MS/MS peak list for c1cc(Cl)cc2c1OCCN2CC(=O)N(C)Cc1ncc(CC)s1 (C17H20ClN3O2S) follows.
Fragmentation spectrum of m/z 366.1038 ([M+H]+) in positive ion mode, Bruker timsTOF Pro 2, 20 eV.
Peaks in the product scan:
{"msms": [[126.0377, 7, "C6H8NS+"], [169.0799, 29, "C8H13N2S+"], [182.0373, 100, "C9H9ClNO+"], [197.0750, 9, "C9H13N2OS+"], [366.1045, 21, "C17H21ClN3O2S+"]]}
CCS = 174.9
